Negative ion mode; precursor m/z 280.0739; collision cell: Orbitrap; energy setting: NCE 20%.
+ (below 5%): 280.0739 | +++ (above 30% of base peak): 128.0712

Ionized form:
[M-H]-
Which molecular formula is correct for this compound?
C14H16ClNO3
Looking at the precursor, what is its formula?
C14H15ClNO3-
Substructures:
carboxylic acid, amide, benzene ring, aryl chloride
Structure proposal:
c1(CC(=O)N(CC(=O)O)CC2CC2)ccc(Cl)cc1
